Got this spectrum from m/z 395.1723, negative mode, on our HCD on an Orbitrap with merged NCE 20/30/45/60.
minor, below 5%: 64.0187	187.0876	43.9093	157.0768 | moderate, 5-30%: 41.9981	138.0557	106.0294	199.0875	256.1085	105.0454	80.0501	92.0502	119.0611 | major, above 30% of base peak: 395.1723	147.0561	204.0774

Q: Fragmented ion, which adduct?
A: [M-H]-
Q: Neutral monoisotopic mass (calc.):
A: 396.1798
Q: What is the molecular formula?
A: C21H24N4O4
Q: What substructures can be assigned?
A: amide, pyrrolidine, furan, pyrazole
Q: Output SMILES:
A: Cc1ccc(-c2cc(C(=O)N(C)C3CCN(C(=O)c4cc(C)oc4C)C3)[nH]n2)o1
